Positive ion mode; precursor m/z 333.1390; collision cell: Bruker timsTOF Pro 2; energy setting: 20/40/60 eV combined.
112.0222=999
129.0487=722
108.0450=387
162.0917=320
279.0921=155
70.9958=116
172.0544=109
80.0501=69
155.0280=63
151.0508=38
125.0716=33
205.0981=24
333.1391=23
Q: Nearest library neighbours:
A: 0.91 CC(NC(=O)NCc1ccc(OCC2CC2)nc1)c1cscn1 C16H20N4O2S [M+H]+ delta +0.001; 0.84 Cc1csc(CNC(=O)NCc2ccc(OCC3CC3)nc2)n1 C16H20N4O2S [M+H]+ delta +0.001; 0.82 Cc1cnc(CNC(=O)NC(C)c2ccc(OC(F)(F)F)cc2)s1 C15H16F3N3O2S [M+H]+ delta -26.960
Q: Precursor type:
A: [M+H]+
Q: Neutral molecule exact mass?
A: 332.1307
Q: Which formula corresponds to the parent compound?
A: C16H20N4O2S
Q: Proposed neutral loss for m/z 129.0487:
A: C11H12N2O2
Q: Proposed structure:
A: Cc1nc(CNC(=O)NCc2ccc(OCC3CC3)nc2)cs1
Q: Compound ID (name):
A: 1-{[6-(cyclopropylmethoxy)pyridin-3-yl]methyl}-3-[(2-methyl-1,3-thiazol-4-yl)methyl]urea
